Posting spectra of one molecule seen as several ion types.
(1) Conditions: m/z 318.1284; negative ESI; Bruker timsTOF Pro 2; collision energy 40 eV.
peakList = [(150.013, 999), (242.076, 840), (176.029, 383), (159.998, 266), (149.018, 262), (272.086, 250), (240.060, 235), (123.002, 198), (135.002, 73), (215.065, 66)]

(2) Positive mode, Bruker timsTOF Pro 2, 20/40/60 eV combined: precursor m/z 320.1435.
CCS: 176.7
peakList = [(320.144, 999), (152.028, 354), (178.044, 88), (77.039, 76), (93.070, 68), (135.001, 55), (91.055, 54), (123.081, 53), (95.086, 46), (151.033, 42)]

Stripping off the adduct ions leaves 319.1357 from 318.1284 as [M-H]-; 319.1362 from 320.1435 as [M+H]+.
1. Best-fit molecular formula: C16H21N3O2S
2. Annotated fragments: from the [M-H]- precursor, 242.076 C13H12N3S-; 176.029 C8H6N3S-; 159.998 C7H2N3S-; 150.013 C6H4N3S-; 149.018 C7H5N2S-
3. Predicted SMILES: CCOC1CC(Nc2ncnc3sccc23)C12CCOCC2
4. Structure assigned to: N-{3-ethoxy-7-oxaspiro[3.5]nonan-1-yl}thieno[2,3-d]pyrimidin-4-amine
